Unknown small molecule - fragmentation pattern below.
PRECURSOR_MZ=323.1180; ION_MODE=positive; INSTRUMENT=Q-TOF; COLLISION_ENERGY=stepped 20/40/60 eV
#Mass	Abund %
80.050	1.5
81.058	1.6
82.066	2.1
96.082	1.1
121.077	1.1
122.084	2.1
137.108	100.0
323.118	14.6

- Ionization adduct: [M+H]+
- Give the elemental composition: C14H18N4O3S
- Compound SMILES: Cc1nn(C)c(C)c1C(C)C(=O)NCc1nc(C(=O)O)cs1
- Best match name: 2-{[2-(1,3,5-trimethyl-1H-pyrazol-4-yl)propanamido]methyl}-1,3-thiazole-4-carboxylic acid
